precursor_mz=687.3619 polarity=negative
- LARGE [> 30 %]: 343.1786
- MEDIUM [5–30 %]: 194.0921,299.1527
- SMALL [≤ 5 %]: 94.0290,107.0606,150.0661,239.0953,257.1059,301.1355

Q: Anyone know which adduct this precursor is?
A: [2M-H]-
Q: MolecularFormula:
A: C18H24N4O3
Q: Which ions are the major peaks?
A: 343.1786 C18H23N4O3-, 299.1527 C16H19N4O2-, 194.0921 C9H12N3O2-, 150.0661 C7H8N3O-
Q: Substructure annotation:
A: amide, pyridine, pyrazole
Q: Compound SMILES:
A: CC(C)Oc1ncccc1CNC(=O)c1n[nH]c2c1CC(C)OC2C
Q: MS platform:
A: Bruker timsTOF Pro 2
Q: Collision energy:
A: stepped 20/40/60 eV
Q: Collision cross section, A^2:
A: 271.1
